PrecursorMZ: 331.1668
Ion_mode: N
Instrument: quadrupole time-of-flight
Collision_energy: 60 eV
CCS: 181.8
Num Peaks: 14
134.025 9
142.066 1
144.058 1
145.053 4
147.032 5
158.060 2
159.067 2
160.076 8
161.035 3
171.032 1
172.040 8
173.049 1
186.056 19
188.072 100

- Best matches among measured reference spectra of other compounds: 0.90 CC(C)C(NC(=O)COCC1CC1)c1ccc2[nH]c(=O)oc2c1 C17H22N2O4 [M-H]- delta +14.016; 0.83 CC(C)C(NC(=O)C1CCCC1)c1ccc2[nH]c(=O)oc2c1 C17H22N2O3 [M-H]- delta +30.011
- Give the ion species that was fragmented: [M-H]-
- What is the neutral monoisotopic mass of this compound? 332.1736
- Which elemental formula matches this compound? C18H24N2O4
- Report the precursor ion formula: C18H23N2O4-
- Candidate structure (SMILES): C(NC(=O)CCC1CCCO1)(c1ccc2[nH]c(=O)oc2c1)C(C)C
